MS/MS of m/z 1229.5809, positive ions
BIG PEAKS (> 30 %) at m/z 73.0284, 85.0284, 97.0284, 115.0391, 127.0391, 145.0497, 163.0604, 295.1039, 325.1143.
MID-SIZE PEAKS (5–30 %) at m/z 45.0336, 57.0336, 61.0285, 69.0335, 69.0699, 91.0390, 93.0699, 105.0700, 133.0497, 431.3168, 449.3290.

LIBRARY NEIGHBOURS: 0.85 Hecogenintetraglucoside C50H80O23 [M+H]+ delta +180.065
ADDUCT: [M+H]+
FORMULA: C56H92O29
RDBE: 11
NP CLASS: Terpenoids / Steroids / Spirostane steroids
GROUPS: alcohol, glycoside, steroid-type tetracycle
SMILES: CC1CCC2(OC1)OC1C(O)C3C4CCC5CC(OC6OC(CO)C(OC7OC(CO)C(O)C(OC8OCC(O)C(O)C8O)C7OC7OC(CO)C(O)C(OC8OC(CO)C(O)C(O)C8O)C7O)C(O)C6O)C(O)CC5(C)C4CCC3(C)C1C2C
NAME: Digitonin
MAIN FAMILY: Plantaginaceae
INSTRUMENT: Orbitrap ID-X, MSn scans merged into one pseudo-MS2
COLLISION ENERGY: NCE 15/20/40/60 merged
